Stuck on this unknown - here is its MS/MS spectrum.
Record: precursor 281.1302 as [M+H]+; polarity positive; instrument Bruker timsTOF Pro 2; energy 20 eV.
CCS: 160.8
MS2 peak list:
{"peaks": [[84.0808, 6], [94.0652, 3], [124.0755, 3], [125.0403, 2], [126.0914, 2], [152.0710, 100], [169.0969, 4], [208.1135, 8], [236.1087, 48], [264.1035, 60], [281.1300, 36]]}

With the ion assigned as [M+H]+, the free molecule has mass 281.1302 - 1.0073 = 280.1229.
Only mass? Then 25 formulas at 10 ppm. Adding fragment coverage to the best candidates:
C14H17FN2O3 +2.2 ppm, 97%
C8H18FN6O2P +5.8 ppm, 54%
C7H14F2N8O2 +7.7 ppm, 54%
Looks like C14H17FN2O3 is the answer: fragments fit, +2.2 ppm, RDBE 7.
Interpreting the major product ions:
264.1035 C14H15FNO3+, loss of ammonia (H3N)
236.1087 C13H15FNO2+, loss of formamide (or NH3 + CO) (CH3NO)
208.1135 C12H15FNO+, loss of C2H3NO2
169.0969 C8H13N2O2+, loss of C6H5FO
152.0710 C8H10NO2+, loss of C6H8FNO
94.0652 C6H8N+, loss of C8H10FNO3
84.0808 C5H10N+, loss of C9H8FNO3; tetrahydropyridinium (piperidine type)
Suggested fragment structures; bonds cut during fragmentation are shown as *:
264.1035 *C(=O)C1CCCN(C(=O)COc2ccccc2F)C1
236.1087 *C1CCCN(C(=O)COc2ccccc2F)C1
169.0969 *CC(=O)N1CCCC(C(N)=O)C1
152.0710 *CC(=O)N1CCCC(C(*)=O)C1
The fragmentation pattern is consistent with O=C(N)C1CCCN(C(=O)COc2ccccc2F)C1, formula C14H17FN2O3.
Chiral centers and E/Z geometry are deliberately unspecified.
